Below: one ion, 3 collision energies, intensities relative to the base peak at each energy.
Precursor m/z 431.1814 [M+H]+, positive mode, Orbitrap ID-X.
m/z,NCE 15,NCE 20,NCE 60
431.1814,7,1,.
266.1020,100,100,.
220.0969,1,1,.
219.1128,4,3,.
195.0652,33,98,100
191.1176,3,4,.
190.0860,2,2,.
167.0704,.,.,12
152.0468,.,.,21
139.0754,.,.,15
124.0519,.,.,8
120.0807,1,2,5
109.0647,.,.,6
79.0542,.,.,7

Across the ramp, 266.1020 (C13H16NO5+) is the base peak at the low end and 195.0652 (C10H11O4+) at the high end.
fragments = 266.1020 C13H16NO5+; 195.0652 C10H11O4+; 167.0704 C9H11O3+; 152.0468 C8H8O3+; 139.0754 C8H11O2+
formula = C22H26N2O7
smiles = O=C(NCCC(=O)NC(Cc1ccccc1)C(=O)O)c1cc(OC)c(OC)c(OC)c1
